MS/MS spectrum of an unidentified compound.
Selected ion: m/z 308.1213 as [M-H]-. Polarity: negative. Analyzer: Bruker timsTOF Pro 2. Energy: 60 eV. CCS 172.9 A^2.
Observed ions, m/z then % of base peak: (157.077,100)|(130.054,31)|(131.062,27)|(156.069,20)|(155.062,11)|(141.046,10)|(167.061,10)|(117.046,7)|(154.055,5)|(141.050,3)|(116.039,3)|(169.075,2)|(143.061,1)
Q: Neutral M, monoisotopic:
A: 309.1277
Q: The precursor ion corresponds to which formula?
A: C18H15FN3O-
Q: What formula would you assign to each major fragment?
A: 157.077 C10H9N2-, 156.069 C10H8N2-, 141.046 C9H5N2-, 131.062 C8H7N2-, 130.054 C8H6N2-
Q: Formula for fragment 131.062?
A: C8H7N2-
Q: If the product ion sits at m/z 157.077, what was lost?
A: C8H6FNO
Q: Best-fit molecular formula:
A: C18H16FN3O
Q: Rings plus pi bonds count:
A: 12
Q: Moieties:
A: amide; benzene ring; pyrrolidine; imidazole; aryl fluoride
Q: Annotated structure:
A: O=C(c1cccc(F)c1)N1CCCC1c1nc2ccccc2[nH]1
